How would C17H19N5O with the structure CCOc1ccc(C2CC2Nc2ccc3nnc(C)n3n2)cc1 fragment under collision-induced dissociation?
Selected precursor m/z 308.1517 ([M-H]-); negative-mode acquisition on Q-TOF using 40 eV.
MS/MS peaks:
m/z          Intensity
=========================
105.046      50
106.041      209
108.057      78
118.029      30
133.052      999
144.046      364
183.056      116
184.065      28
186.079      41
195.054      29
209.072      27
224.084      48
235.073      32
237.077      67
251.093      25
278.105      145
